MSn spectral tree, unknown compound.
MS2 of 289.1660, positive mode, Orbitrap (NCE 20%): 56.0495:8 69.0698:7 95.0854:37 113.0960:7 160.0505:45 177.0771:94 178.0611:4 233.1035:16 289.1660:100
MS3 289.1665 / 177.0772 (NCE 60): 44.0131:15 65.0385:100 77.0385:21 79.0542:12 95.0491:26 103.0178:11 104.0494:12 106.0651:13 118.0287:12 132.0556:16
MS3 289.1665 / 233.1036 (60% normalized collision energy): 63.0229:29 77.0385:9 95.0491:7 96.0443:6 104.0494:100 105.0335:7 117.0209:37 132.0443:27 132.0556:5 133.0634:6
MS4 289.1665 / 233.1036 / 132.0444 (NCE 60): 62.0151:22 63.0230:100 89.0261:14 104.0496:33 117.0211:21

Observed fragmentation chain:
C15H21N4O2+, minus C7H12O gives C8H9N4O+
C15H21N4O2+, minus C4H8 gives C11H13N4O2+
{"adduct": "[M+H]+", "formula": "C15H20N4O2", "smiles": "Cn1nnc2cc(C(=O)NC3CCOC(C)(C)C3)ccc21", "name": "N-(2,2-dimethyloxan-4-yl)-1-methyl-1H-1,2,3-benzotriazole-5-carboxamide"}
